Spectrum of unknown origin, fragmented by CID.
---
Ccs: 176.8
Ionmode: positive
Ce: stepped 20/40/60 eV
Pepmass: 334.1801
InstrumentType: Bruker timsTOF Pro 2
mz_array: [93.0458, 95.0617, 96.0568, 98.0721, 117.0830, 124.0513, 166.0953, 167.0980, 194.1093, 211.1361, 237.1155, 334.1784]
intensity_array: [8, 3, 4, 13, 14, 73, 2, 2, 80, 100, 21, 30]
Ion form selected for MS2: [M+H]+. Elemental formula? C15H20FN7O. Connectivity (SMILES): Cn1ccc(NC(=O)NCC2CC(F)CN2Cc2cncnc2)n1. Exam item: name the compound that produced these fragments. 1-{[(2S,4S)-4-fluoro-1-[(pyrimidin-5-yl)methyl]pyrrolidin-2-yl]methyl}-3-(1-methyl-1H-pyrazol-3-yl)urea.
